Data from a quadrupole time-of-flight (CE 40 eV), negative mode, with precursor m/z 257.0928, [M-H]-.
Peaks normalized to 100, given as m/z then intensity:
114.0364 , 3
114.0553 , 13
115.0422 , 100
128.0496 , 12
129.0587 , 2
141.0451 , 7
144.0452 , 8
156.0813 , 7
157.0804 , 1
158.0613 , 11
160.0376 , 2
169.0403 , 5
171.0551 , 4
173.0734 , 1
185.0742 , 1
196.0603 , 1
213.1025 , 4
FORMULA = C14H14N2O3
PRECURSOR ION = C14H13N2O3-
SMILES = C(=O)(O)CN(C(=O)c1cccc2[nH]ccc12)C1CC1
